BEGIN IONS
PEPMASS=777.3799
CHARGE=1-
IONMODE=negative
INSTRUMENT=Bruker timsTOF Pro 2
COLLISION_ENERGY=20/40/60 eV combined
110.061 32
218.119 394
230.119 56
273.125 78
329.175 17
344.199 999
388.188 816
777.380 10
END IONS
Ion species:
[2M-H]-
Neutral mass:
389.1951
What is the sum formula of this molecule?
C20H27N3O5
MS2 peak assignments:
388.188 C20H26N3O5-; 344.199 C19H26N3O3-; 218.119 C13H16NO2-
Functional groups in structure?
carboxylic acid; amide; methoxy; urea; benzene ring; piperidine; pyrrolidine
Assigned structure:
COc1ccc(C(NC(=O)C2CCCN(C(=O)N3CCCC3)C2)C(=O)O)cc1
